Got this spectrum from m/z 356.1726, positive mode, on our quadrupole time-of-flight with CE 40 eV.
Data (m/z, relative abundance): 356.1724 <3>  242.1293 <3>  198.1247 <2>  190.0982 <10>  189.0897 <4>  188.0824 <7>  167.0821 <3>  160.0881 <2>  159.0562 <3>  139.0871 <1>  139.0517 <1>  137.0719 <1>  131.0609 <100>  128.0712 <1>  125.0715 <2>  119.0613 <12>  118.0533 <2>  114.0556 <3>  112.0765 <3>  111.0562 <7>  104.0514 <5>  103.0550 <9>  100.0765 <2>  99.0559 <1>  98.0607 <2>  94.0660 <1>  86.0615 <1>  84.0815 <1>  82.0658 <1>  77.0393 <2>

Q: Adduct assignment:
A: [M+H]+
Q: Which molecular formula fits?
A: C18H21N5O3
Q: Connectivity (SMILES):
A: CN(C(=O)Cn1cc2ccccc2n1)C1COCC1Oc1cnn(C)c1
